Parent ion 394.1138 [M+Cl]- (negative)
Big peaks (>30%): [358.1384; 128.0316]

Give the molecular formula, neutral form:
C19H19F2N3O2
Give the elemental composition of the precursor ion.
C19H19ClF2N3O2-
Proposed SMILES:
Cc1ccc(N2CC(CNC(=O)Nc3c(F)cccc3F)CC2=O)cc1
Which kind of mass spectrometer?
Orbitrap ID-X
CE:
20% (normalized)
